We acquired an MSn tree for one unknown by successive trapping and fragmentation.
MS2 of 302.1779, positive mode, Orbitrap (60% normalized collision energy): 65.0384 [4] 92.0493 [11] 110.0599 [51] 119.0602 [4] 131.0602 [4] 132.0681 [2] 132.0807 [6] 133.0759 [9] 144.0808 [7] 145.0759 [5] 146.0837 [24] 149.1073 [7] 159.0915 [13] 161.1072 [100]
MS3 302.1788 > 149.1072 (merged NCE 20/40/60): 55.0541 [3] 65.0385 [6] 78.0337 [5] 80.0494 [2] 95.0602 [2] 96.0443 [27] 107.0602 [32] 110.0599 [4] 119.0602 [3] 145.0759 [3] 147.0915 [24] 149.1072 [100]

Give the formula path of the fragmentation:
C16H21FN5+ -(C7H8FN3)-> C9H13N2+
Which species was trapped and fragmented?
[M+H]+
Which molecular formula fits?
C16H20FN5
What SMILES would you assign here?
c1cnc(N2CCCC2)c(CNc2ncnc(CC)c2F)c1
